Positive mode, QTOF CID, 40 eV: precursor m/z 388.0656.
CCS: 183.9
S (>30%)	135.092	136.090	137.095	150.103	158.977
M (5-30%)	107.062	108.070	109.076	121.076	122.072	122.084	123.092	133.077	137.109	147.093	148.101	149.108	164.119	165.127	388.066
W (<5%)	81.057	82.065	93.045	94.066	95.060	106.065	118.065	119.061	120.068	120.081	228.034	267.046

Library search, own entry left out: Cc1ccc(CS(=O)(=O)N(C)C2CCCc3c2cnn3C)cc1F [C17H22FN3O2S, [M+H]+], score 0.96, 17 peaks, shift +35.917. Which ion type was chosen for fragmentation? [M+H]+. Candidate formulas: C16H19Cl2N3O2S (+2.1 ppm), C10H19ClF4N3O2PS (+5.9 ppm), C12H15ClN7O4P (-7.3 ppm); 174 CHNOPSFCl formulas within 10 ppm. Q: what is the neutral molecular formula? C16H19Cl2N3O2S. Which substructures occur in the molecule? sulfonamide; benzene ring; pyrazole; aryl chloride. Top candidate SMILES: C1(N(C)S(=O)(=O)Cc2ccc(Cl)cc2Cl)CCCc2c1cnn2C.
